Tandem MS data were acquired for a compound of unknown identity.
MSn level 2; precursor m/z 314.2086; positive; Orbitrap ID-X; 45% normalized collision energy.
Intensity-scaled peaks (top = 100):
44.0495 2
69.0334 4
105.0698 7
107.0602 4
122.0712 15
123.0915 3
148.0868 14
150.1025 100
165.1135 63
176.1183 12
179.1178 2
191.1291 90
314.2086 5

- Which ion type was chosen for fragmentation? [M+H]+
- What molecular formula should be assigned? C16H23N7
- Groups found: piperazine, pyrimidine
- Title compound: 6-[4-(2,6-Dimethylpyrimidin-4-yl)piperazin-1-yl]-N,N-dimethylpyridazin-3-amine
- Best-matching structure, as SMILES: Cc1cc(N2CCN(c3ccc(N(C)C)nn3)CC2)nc(C)n1
